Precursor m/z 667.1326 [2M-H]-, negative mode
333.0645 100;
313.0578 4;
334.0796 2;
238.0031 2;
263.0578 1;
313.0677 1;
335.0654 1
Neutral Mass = 334.0711
Formula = C12H13F3N4O2S
Instrument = Bruker timsTOF Pro 2
Collision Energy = 40 eV
Ccs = 230.8
